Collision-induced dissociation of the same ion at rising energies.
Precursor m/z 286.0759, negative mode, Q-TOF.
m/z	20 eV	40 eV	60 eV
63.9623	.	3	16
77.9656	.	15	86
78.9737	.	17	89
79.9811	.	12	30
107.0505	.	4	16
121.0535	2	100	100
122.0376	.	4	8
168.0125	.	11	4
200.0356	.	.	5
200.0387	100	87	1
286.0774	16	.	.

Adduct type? [M-H]-
Annotate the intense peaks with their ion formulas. 200.0387 C8H10NO3S-, 168.0125 C7H6NO2S-, 107.0505 C7H7O-, 79.9811 H2NO2S-, 78.9737 HNO2S-, 77.9656 NO2S-, 63.9623 O2S-
What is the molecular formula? C12H17NO5S
Output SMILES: COc1ccc(C)cc1S(=O)(=O)NCCCC(=O)O
What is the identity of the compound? 4-(2-methoxy-5-methylbenzenesulfonamido)butanoic acid
